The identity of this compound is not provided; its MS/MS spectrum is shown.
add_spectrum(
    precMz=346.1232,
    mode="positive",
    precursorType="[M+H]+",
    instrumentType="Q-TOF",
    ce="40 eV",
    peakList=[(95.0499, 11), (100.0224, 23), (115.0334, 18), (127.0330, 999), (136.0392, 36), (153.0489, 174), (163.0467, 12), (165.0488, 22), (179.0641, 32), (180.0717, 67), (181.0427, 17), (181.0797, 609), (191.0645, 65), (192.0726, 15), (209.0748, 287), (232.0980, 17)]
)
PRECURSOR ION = C17H20N3O3S+
FRAGMENTS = 209.0748 C10H13N2OS+; 191.0645 C10H11N2S+; 181.0797 C9H13N2S+; 180.0717 C9H12N2S+; 179.0641 C9H11N2S+; 153.0489 C7H9N2S+; 136.0392 C7H6NO2+; 127.0330 C5H7N2S+
FORMULA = C17H19N3O3S
SMILES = Cc1cnc(N2CCC(C(=O)Nc3ccc4c(c3)OCO4)CC2)s1
NAME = N-(1,3-dioxaindan-5-yl)-1-(5-methyl-1,3-thiazol-2-yl)piperidine-4-carboxamide
